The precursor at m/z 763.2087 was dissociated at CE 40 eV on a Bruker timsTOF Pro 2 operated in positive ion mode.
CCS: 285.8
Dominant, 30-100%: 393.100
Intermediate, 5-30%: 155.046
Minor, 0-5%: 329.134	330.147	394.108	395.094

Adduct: [2M+Na]+
Formula: C18H18N4O3S
Precursor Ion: C36H36N8NaO6S2+
Fragments: 155.046 C9H8NaO+
Smiles: CC(=O)N1c2ccc(S(=O)(=O)Nc3cccc4cn[nH]c34)cc2CC1C
